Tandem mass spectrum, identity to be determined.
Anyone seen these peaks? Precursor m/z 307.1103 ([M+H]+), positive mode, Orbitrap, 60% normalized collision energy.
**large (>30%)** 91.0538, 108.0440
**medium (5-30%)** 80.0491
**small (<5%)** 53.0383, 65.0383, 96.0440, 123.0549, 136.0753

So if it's [M+H]+, the molecule itself is 307.1103 - 1.0073 = 306.1030 Da.
formula_candidates=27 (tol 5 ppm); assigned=C15H18N2O3S; error=-2.6 ppm; rdbe=8
Given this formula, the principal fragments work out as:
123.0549 C6H7N2O+, loss of C9H12O2S
108.0440 C6H6NO+, loss of C9H13NO2S
91.0538 C7H7+, loss of C8H12N2O3S; benzyl/tropylium
80.0491 C5H6N+, loss of C10H13NO3S
Annotation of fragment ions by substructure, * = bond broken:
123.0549 *NCc1cccnc1O*
91.0538 *Cc1ccccc1
80.0491 *c1cccnc1*
The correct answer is N-[(2-ETHOXYPYRIDIN-3-YL)METHYL]-1-PHENYLMETHANESULFONAMIDE, C15H18N2O3S, SMILES CCOc1ncccc1CNS(=O)(=O)Cc1ccccc1.
